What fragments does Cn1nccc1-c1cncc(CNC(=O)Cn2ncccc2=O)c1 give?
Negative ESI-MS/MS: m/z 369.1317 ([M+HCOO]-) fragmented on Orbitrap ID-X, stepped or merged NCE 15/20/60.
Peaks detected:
41.998 | 28; 44.998 | 557; 81.021 | 518; 82.029 | 175; 95.024 | 20; 109.040 | 649; 213.078 | 58; 323.126 | 999
